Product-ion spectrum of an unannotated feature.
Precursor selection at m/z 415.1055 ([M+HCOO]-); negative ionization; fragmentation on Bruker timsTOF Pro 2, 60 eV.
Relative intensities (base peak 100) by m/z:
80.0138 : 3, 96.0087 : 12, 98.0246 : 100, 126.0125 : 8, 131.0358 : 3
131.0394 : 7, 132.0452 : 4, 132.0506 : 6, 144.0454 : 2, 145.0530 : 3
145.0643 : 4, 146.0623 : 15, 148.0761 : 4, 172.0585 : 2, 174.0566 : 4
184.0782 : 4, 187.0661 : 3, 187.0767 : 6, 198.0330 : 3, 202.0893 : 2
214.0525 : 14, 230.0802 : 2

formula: C20H19ClN2O3
name: 1-(2-chlorophenyl)-4-(5-hydroxy-1,2,3,4-tetrahydroisoquinoline-2-carbonyl)pyrrolidin-2-one
smiles: O=C(C1CC(=O)N(c2ccccc2Cl)C1)N1CCc2c(O)cccc2C1
